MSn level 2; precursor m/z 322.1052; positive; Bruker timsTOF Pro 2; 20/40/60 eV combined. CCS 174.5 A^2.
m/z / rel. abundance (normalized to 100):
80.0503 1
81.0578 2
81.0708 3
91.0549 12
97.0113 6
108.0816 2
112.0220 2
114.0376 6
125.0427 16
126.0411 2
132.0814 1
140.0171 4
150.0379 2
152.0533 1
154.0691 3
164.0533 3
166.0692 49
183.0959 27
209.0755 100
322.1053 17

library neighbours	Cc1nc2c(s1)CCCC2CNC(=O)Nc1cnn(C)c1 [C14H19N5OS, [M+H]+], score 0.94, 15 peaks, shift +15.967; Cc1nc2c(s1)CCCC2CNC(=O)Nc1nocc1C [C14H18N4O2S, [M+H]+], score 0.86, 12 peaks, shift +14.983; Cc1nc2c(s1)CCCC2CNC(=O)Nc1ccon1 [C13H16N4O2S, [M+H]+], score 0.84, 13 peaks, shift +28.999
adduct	[M+H]+
neutral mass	321.0970
candidate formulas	C12H20FN3O2S2 (-0.5 ppm), C15H19N3OS2 (+3.0 ppm), C10H19F3NO5P (+8.2 ppm), C13H10F3N7 (+9.2 ppm); 65 CHNOPSFCl formulas within 10 ppm
formula	C15H19N3OS2
smiles	Cc1nc2c(s1)CCCC2CNC(=O)Nc1cscc1C
